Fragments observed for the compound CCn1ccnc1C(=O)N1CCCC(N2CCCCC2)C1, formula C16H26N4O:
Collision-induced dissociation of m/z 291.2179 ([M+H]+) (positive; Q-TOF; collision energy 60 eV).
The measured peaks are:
123.056	100 = C6H7N2O+,
95.024	53 = C4H3N2O+,
84.081	9 = C5H10N+,
95.060	7 = C5H7N2+,
68.013	6 = C3H2NO+,
178.098	4 = C9H12N3O+,
110.060	3 = C6H8NO+,
68.050	2 = C4H6N+,
96.081	2 = C6H10N+,
98.096	2 = C6H12N+
